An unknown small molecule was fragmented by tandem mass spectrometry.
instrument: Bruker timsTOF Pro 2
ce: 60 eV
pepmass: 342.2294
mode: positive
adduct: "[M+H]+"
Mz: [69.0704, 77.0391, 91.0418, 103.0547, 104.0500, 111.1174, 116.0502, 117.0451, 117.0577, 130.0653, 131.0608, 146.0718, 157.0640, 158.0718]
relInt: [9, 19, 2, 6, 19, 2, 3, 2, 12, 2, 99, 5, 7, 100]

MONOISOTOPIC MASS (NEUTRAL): 341.2216
State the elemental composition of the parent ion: C19H28N5O+
Fragment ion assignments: 158.0718 C9H8N3+; 146.0718 C8H8N3+; 77.0391 C6H5+; 69.0704 C5H9+
Which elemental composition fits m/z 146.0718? C8H8N3+
Precursor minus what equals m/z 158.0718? C10H20N2O
Can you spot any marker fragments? 77.0391 = phenyl
What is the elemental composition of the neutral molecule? C19H27N5O
Total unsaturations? 9
Which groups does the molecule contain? urea; benzene ring
Suggested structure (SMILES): CN(C(=O)NCc1ncnn1-c1ccccc1)C1CCC(C)(C)CC1
